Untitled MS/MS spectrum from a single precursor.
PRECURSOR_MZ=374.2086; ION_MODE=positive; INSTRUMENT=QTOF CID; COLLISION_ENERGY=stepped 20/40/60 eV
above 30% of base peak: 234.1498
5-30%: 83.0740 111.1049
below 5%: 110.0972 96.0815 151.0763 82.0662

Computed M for [M+H]+: 374.2086 - 1.0073 = 373.2013
Mass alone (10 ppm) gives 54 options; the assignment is C20H27N3O4, error +3.1 ppm, RDBE 9.
Annotated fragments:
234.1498 C14H20NO2+, loss of C6H8N2O2
111.1049 C7H13N+, loss of C13H15N2O4
110.0972 C7H12N+, loss of C13H16N2O4
96.0815 C6H10N+, loss of C14H18N2O4
83.0740 C5H9N+, loss of C15H19N2O4
Give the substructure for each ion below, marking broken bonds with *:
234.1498 *C1CCCCN1CCOc1ccccc1OC
111.1049 *CCN1CCCCC1*
110.0972 *CCN1CCCCC1*
96.0815 *CN1CCCCC1*
Candidate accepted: COc1ccccc1OCCN1CCCCC1c1nnc(C2CCCO2)o1, C20H27N3O4.
